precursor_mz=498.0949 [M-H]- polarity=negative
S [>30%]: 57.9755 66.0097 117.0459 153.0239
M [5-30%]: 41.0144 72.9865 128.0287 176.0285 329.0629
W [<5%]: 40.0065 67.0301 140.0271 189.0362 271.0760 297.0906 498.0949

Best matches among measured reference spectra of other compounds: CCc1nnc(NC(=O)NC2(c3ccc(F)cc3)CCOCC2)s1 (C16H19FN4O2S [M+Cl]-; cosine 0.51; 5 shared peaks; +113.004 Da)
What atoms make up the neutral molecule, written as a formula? C22H22ClN7OS2
Which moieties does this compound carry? amide, aniline nitrogen, thioether, benzene ring, aryl chloride
Assigned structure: c1ccc(-n2c(CNc3ccc(C)c(Cl)c3)nnc2SCC(=O)Nc2nnc(CC)s2)cc1
Which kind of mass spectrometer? Orbitrap ID-X, MSn scans merged into one pseudo-MS2
Energy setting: NCE 20/40/45/60 merged
